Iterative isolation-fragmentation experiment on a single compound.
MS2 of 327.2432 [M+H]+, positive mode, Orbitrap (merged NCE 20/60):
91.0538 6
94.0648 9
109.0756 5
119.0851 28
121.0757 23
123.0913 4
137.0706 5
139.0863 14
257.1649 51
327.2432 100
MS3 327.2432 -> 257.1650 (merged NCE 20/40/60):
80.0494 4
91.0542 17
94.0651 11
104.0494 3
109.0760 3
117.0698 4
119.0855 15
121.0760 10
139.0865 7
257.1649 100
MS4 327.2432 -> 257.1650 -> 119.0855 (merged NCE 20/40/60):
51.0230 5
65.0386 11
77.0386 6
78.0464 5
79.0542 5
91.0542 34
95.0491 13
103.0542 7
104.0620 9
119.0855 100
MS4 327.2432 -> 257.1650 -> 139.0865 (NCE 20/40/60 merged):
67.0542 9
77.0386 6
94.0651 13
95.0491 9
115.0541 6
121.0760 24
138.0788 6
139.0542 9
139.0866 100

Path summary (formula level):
C21H31N2O+ -(C5H10)-> C16H21N2O+ -(C7H10N2O)-> C9H11+
C21H31N2O+ -(C5H10)-> C16H21N2O+ -(C9H10)-> C7H11N2O+
Question: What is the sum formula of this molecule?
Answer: C21H30N2O
Question: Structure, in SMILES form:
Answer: CCC(CC)Nc1cc(C)nc(Oc2c(C)cc(C)cc2C)c1C
